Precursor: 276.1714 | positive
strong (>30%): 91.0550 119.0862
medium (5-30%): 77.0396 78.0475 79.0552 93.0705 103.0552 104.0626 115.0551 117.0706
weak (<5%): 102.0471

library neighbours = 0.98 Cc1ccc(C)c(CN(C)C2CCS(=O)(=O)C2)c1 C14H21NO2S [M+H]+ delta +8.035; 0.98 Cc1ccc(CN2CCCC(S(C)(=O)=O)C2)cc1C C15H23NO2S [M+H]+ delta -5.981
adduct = [M+H]+
formula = C15H21N3O2
smiles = Cc1ccc(CN2CC(C(N)=O)C(C(N)=O)C2)c(C)c1
instrument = Bruker timsTOF Pro 2
collision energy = 60 eV
ccs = 166.0
